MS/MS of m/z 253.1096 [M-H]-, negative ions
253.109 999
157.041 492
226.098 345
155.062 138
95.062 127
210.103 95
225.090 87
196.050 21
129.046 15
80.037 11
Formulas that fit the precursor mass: C14H14N4O (+0.5 ppm), C10H19FO6 (+1.2 ppm), C14H22S2 (+2.3 ppm), C8H19ClN4O3 (+9.1 ppm); 16 CHNOPSFCl formulas within 10 ppm
Formula: C14H14N4O
Propose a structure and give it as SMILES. CCc1cc(C(=O)Nc2ccc(CC#N)cc2)[nH]n1
Structure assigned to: N-[4-(cyanomethyl)phenyl]-3-ethyl-1H-pyrazole-5-carboxamide
MS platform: Bruker timsTOF Pro 2
Which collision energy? stepped 20/40/60 eV
Collision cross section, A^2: 165.1
